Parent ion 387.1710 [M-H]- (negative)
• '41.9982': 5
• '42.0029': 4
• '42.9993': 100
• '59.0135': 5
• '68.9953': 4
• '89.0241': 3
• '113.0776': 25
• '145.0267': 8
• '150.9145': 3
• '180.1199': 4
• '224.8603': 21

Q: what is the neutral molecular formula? C17H24BF3N2O4. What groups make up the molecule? amide, benzene ring, trifluoromethyl. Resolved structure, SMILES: CC(C)CC(NC(=O)C(C)(C)NC(=O)c1ccccc1C(F)(F)F)B(O)O. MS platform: Orbitrap ID-X. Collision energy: NCE 60.
